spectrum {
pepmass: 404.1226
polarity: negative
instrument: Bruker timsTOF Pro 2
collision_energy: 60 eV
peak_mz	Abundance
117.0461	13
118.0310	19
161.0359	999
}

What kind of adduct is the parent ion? [M-H]-. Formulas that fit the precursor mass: C20H18F3N3O3 (-0.4 ppm), C11H21F2N5O9 (-2.1 ppm), C11H24FN5O8S (-7.6 ppm), C19H20FN3O6 (-9.2 ppm), C13H28ClN3O7S (-9.3 ppm); 154 CHNOPSFCl formulas within 10 ppm. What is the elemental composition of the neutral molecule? C20H18F3N3O3. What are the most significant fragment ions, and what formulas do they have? 161.0359 C8H5N2O2-. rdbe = 12. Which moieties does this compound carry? amide, benzene ring, pyrimidine, trifluoromethyl. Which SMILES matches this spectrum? c1ccc2c(=O)[nH]c(=O)n(CCC(=O)N(C)Cc3ccccc3C(F)(F)F)c2c1.
